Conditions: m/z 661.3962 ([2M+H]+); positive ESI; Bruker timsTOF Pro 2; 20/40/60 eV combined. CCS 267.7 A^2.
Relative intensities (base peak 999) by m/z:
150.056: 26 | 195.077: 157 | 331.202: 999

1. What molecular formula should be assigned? C19H26N2O3
2. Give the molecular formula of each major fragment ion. 331.202 C19H27N2O3+; 195.077 C9H11N2O3+
3. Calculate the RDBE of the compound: 8
4. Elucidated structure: C(Oc1ccc(C(=O)NC2CCC3CCCCC3C2)cc1)C(N)=O
